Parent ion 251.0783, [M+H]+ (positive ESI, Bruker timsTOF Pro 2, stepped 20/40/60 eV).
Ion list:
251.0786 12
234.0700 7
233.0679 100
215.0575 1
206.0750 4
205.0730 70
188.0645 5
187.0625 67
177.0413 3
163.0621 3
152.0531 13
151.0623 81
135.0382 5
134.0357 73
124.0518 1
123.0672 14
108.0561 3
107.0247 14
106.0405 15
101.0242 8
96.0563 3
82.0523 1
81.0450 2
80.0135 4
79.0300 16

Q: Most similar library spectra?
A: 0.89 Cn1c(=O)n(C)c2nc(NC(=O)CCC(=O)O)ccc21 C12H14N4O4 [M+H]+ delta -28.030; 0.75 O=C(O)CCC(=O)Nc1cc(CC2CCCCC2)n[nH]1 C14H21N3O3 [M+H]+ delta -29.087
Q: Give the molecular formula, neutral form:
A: C10H10N4O4
Q: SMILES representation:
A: O=C(O)CCC(=O)Nc1ccc2[nH]c(=O)[nH]c2n1
